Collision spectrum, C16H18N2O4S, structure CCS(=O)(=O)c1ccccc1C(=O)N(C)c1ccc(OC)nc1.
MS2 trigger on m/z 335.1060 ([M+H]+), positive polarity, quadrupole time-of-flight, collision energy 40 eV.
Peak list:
TALL [over 30%]: 168.9962 [C7H5O3S+] | MEDIUM [5 to 30%]: 170.9931 / 197.0275 [C9H9O3S+] | SHORT [up to 5%]: 97.0111 [C5H5S+] / 104.0262 [C7H4O+] / 121.0291 / 137.0716 [C7H9N2O+] / 141.0010 [C6H5O2S+] / 241.0978 [C14H13N2O2+]
CCS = 174.8
